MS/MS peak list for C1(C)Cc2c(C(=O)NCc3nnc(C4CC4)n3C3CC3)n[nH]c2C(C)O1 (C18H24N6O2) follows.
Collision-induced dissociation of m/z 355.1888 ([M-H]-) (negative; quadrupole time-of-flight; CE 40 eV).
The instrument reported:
>30%	107.060 311.161
5-30%	81.045 206.092 311.195
